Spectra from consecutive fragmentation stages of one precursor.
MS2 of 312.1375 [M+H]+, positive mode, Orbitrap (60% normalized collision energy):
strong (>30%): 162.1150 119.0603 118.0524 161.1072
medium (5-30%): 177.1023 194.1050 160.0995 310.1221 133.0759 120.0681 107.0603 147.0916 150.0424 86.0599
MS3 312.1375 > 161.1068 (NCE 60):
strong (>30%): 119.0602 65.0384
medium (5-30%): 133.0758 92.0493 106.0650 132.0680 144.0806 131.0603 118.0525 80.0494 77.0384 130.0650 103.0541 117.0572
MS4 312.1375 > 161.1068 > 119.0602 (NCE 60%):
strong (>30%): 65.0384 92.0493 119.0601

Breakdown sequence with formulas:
C14H22N3O3S+ -(C4H9NO3S)-> C10H13N2+ -(C3H6)-> C7H7N2+
Formula	C14H21N3O3S
Smiles	Nc1cc(S(=O)(=O)N2CCOCC2)ccc1N1CCCC1
